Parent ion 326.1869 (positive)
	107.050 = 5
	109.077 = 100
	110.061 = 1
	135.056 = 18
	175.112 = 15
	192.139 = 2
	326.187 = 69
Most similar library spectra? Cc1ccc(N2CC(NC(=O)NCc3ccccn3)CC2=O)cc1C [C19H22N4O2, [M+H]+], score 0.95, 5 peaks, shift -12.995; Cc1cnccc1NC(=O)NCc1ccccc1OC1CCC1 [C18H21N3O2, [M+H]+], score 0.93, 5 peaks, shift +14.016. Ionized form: [M+H]+. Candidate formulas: C12H23N9S (-0.3 ppm), C19H23N3O2 (+1.8 ppm), C15H29ClFNO3 (-7.3 ppm); 26 CHNOPSFCl formulas within 10 ppm. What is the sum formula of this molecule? C19H23N3O2. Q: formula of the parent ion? C19H24N3O2+. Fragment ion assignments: 175.112 C12H15O+, 135.056 C7H7N2O+, 109.077 C6H9N2+. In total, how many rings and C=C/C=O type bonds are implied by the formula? 10. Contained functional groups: urea; benzene ring; pyridine. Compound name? 1-{[2-(cyclopentyloxy)phenyl]methyl}-3-(3-methylpyridin-4-yl)urea. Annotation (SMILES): c1(OC2CCCC2)ccccc1CNC(=O)Nc1ccncc1C. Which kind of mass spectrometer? Bruker timsTOF Pro 2. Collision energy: 20 eV. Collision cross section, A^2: 184.4.
